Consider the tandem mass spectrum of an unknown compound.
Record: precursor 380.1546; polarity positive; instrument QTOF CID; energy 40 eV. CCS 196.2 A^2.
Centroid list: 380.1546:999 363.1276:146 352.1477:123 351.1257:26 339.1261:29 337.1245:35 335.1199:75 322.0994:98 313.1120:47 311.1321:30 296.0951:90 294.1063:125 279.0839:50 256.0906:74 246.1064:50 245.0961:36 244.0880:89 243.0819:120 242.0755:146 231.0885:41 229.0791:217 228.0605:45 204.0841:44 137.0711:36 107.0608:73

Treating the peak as [M+H]+ leaves a neutral of 380.1546 - 1.0073 = 379.1473 Da.
Mass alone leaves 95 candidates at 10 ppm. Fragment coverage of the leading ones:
C17H22FN5O2S -1.3 ppm, 88%
C20H21N5OS +1.7 ppm, 98%
C18H23FN3O3P +3.2 ppm, 90%
C12H25N7O3S2 +3.4 ppm, 93%
C9H21ClF3N9O2 +3.8 ppm, 90%
best_formula=C20H21N5OS ppm_error=+1.7 rdbe=13
How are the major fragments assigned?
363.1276 C20H19N4OS+, loss of ammonia (H3N)
296.0951 C15H14N5S+, loss of C5H8O
256.0906 C14H14N3S+, loss of C6H8N2O
242.0755 C13H12N3S+, loss of C7H10N2O
229.0791 C13H13N2S+, loss of C7H9N3O
Candidate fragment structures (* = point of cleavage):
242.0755 *N(*)c1nc(C2CC2)nc2sc3c(c12)CCCC3
229.0791 *c1nc(C2CC2)nc2sc3c(c12)CCCC3
Confirmed: Cc1nc(O)c2c(n1)CN(c1nc(C3CC3)nc3sc4c(c13)CCCC4)C2 (C20H21N5OS).
